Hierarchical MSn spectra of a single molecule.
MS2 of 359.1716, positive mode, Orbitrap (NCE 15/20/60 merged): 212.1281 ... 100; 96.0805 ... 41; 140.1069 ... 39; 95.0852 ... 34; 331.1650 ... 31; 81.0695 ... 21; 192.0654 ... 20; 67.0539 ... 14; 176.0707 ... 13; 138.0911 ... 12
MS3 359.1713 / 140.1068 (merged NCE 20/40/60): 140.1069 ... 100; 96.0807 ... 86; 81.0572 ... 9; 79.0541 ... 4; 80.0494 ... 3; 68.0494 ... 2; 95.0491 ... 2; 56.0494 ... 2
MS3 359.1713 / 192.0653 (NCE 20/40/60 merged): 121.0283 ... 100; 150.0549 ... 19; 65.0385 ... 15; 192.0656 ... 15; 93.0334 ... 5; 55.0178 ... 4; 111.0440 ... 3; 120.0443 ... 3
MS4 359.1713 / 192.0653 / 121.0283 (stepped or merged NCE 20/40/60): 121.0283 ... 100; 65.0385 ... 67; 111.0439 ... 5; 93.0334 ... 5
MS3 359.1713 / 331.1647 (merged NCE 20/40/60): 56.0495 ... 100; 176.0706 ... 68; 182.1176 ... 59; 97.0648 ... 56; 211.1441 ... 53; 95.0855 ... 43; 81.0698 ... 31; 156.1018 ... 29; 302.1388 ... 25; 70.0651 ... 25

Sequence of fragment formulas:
C18H23N4O4+, minus C10H9N3O3 gives C8H14NO+
C18H23N4O4+, minus N2 gives C18H23N2O4+
Precursor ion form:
[M+H]+
Which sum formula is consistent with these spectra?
C18H22N4O4
Can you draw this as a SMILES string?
O=C(O)CCC1CCCN(C(=O)CCn2nnc3ccccc3c2=O)C1
